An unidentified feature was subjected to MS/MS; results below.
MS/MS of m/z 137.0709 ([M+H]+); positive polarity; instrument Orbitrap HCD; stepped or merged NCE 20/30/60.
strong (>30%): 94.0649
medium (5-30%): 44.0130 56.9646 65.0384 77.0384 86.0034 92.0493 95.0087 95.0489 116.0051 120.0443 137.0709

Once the [M+H]+ adduct is accounted for, M = 137.0709 - 1.0073 = 136.0636 Da.
Formula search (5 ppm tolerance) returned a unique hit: C7H8N2O [-0.3 ppm; RDBE 5].
Subformula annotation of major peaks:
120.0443 C7H6NO+, loss of ammonia (H3N)
94.0649 C6H8N+, loss of isocyanic acid (CHNO)
92.0493 C6H6N+, loss of formamide (or NH3 + CO) (CH3NO)
77.0384 C6H5+, loss of CH4N2O; phenyl
44.0130 CH2NO+, loss of C6H7N
Substructures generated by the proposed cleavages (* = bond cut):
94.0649 *c1cccc(N)c1
92.0493 *c1cccc(N)c1
77.0384 *c1cccc(*)c1
Output: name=3-aminobenzamide; formula=C7H8N2O; smiles=NC(=O)c1cccc(N)c1
